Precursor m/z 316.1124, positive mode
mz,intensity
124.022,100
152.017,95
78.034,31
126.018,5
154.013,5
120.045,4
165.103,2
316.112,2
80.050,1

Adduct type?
[M+H]+
Candidate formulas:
C21H14FNO (-2.6 ppm), C16H17N3O2S (+3.1 ppm), C11H15F2N7S (-8.4 ppm); 48 CHNOPSFCl formulas within 10 ppm
What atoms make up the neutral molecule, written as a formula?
C16H17N3O2S
What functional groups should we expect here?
amide; thioether; benzene ring; pyridine
Structural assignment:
CN(C)C(=O)c1ccc(NC(=O)CSc2ccccn2)cc1
What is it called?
N,N-dimethyl-4-[2-(pyridin-2-ylsulfanyl)acetamido]benzamide
Instrument:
Bruker timsTOF Pro 2
Which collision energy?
20/40/60 eV combined
Collision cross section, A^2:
181.1
